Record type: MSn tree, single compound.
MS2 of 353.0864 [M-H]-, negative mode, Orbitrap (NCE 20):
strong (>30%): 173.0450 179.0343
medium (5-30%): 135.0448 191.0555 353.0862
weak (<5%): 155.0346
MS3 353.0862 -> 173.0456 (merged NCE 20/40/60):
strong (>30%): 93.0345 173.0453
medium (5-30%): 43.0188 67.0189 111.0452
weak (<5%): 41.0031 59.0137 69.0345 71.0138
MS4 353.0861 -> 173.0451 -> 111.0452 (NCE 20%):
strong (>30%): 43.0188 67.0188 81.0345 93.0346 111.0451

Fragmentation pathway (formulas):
C16H17O9- -(C9H8O4)-> C7H9O5- -(CH2O3)-> C6H7O2-
1. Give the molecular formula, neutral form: C16H18O9
2. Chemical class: Organooxygen compounds / Alcohols and polyols
3. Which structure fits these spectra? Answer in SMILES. O=C(C=Cc1ccc(O)c(O)c1)OC1C(O)CC(O)(C(=O)O)CC1O
4. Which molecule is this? Cryptochlorogenic acid
